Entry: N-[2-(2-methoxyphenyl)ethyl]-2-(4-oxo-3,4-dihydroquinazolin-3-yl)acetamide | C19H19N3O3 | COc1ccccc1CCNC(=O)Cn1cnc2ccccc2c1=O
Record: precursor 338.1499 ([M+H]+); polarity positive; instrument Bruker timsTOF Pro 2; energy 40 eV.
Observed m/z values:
	91.0546 10% [C7H7+]
	105.0702 10% [C8H9+]
	115.0544 3% [C9H7+]
	117.0700 4% [C9H9+]
	120.0573 3%
	121.0653 6% [C8H9O+]
	129.0454 35% [C8H5N2+]
	130.0299 11% [C8H4NO+]
	132.0526 5%
	132.0812 4% [C9H10N+]
	135.0808 35% [C9H11O+]
	147.0559 30% [C8H7N2O+]
	147.0808 15% [C10H11O+]
	159.0558 100% [C9H7N2O+]
	164.1074 4% [C10H14NO+]
	187.0510 13% [C10H7N2O2+]
	216.0775 4% [C11H10N3O2+]
Ion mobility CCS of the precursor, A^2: 179.3
